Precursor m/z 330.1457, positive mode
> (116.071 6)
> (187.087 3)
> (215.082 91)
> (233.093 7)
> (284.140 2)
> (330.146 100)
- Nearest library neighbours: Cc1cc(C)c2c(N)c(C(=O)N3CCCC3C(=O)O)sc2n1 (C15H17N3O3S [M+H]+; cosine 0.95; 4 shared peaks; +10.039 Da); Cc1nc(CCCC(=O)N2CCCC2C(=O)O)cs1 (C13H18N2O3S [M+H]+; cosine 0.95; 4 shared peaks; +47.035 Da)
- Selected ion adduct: [M+H]+
- what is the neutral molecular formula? C17H19N3O4
- Major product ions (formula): 215.082 C12H11N2O2+, 187.087 C11H11N2O+, 116.071 C5H10NO2+
- Functional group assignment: carboxylic acid, amide, benzene ring, pyrrolidine, pyrimidine
- Compound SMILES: C1(C(=O)O)CCCN1C(=O)CCCc1nc2ccccc2c(=O)[nH]1
- Which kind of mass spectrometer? Bruker timsTOF Pro 2
- CE: 20 eV
